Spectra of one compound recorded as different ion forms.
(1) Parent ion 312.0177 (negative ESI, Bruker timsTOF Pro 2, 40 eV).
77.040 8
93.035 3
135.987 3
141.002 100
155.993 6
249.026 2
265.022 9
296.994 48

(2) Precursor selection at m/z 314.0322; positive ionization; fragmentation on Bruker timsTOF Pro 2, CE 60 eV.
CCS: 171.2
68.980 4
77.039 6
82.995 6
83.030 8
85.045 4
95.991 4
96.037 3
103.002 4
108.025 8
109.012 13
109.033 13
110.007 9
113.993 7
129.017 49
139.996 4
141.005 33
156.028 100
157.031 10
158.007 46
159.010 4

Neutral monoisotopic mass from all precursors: 313.0250 from 312.0177 as [M-H]-; 313.0249 from 314.0322 as [M+H]+.
Neutral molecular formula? C13H12FNO3S2. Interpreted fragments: from the [M+H]+ precursor, 158.007 C6H5FNOS+, 156.028 C7H7FNS+, 129.017 C6H6FS+, 113.993 C5H3FS+, 108.025 C6H3FN+. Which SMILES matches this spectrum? CS(=O)c1ccc(NS(=O)(=O)c2ccccc2)cc1F.
